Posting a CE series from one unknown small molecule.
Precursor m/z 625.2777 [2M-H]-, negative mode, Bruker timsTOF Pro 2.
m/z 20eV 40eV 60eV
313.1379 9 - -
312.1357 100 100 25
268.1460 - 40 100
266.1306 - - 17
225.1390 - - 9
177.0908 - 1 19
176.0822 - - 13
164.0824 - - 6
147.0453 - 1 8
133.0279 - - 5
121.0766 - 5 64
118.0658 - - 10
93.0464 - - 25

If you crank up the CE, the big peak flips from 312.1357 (C17H18N3O3-) to 268.1460 (C16H18N3O-).
{"fragments": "312.1357 C17H18N3O3-, 268.1460 C16H18N3O-, 266.1306 C16H16N3O-, 176.0822 C9H10N3O-, 121.0766 C7H9N2-", "formula": "C17H19N3O3", "smiles": "CC(C)c1ncncc1C(=O)NC(Cc1ccccc1)C(=O)O"}
